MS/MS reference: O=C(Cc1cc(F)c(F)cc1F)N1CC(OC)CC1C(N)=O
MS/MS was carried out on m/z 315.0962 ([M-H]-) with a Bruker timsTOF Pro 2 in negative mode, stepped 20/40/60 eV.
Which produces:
m/z (Th) | 121.029 | 145.030 | 157.040 | 171.007 | 193.017 | 220.029 | 237.032 | 237.037 | 295.092
Abund | 0.11 | 0.14 | 0.03 | 1.00 | 0.23 | 0.10 | 0.16 | 0.09 | 0.64
CCS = 179.3
